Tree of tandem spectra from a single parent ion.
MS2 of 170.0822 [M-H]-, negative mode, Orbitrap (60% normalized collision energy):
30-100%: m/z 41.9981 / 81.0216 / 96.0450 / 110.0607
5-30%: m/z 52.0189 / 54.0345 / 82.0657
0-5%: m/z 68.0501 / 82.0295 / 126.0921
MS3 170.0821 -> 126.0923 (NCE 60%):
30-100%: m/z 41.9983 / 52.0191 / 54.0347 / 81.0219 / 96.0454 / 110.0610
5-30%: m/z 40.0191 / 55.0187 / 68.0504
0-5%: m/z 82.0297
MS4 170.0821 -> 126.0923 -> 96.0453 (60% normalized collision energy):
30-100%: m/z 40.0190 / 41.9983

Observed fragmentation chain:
C8H12NO3- -(CO2)-> C7H12NO- -(C2H6)-> C5H6NO-
formula	C8H13NO3
smiles	CC1(CCC(=O)O)CCC(=O)N1
name	3-(2-methyl-5-oxopyrrolidin-2-yl)propanoic acid
